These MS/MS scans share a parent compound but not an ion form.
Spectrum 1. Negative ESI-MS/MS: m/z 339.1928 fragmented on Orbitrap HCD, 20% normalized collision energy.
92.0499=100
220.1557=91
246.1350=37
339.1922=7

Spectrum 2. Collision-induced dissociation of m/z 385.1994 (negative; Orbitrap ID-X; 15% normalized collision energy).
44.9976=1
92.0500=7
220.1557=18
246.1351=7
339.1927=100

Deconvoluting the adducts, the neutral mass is 340.2001 from 339.1928 as [M-H]-; 340.2012 from 385.1994 as [M+HCOO]-.
Question: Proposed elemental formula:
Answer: C18H24N6O
Question: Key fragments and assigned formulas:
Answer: from the [M+HCOO]- precursor, 339.1927 C18H23N6O-; 246.1351 C12H16N5O-; 220.1557 C11H18N5-; 92.0500 C6H6N-
Question: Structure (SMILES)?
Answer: Cc1nc(N2CCN(C)CC2)nc(C)c1NC(=O)Nc1ccccc1
